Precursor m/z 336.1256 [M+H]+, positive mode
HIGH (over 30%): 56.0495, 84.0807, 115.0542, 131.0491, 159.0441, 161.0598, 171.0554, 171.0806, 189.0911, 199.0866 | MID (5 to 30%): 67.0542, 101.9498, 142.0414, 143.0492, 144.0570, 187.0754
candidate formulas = C12H21F4NO3S (+1.5 ppm), C17H21NO4S (-2.4 ppm), C7H23Cl2N9S (+2.7 ppm), C8H20F3N7S2 (+2.8 ppm); 31 CHNOPSFCl formulas within 5 ppm
formula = C17H21NO4S
fragments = 171.0806 C12H11O+; 115.0542 C9H7+; 84.0807 C5H10N+
rdbe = 8
smiles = CCOc1ccc2cc(S(=O)(=O)NCC3CCCO3)ccc2c1
instrument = Orbitrap ID-X
collision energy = 60% (normalized)
